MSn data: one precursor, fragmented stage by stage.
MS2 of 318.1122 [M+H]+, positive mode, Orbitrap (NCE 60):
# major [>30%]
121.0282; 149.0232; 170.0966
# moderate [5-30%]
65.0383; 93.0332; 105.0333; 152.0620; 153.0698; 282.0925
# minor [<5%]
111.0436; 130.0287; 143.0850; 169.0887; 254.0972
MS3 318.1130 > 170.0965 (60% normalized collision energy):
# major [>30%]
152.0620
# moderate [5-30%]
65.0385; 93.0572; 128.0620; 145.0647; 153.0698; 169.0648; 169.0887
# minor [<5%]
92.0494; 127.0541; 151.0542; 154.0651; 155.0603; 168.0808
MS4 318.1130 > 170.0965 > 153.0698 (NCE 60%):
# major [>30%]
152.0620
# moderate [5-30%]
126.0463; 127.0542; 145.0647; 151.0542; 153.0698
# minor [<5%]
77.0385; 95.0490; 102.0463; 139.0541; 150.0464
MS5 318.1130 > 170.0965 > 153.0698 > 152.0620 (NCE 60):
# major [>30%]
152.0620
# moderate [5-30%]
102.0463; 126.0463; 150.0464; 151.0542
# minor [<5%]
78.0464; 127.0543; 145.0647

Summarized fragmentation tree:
C20H16NO3+ -(C8H4O3)-> C12H12N+ -(H3N)-> C12H9+ -(H)-> C12H8+
- Which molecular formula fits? C20H15NO3
- Compound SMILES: c1(-c2ccc(NC(=O)c3ccccc3C(=O)O)cc2)ccccc1
- Any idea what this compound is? Kartogenin
